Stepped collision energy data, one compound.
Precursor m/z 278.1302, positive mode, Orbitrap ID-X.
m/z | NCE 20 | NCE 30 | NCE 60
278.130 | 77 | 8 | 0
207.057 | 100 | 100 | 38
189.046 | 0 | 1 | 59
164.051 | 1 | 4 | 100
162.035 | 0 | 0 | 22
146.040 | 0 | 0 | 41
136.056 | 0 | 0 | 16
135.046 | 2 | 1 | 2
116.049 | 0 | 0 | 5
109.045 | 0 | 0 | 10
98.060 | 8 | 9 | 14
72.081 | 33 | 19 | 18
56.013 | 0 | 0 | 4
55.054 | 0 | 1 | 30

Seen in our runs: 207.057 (C10H8FN2O2+) tops the low-energy scan, 164.051 (C9H7FNO+) tops the high-energy scan.
Precursor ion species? [M+H]+. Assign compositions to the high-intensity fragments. 207.057 C10H8FN2O2+; 189.046 C10H6FN2O+; 164.051 C9H7FNO+; 162.035 C9H5FNO+; 146.040 C9H5FN+; 136.056 C8H7FN+; 109.045 C7H6F+; 98.060 C5H8NO+. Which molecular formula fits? C14H16FN3O2. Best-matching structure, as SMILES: O=C1NCCc2c1ccc(NC(=O)N1CCCC1)c2F.
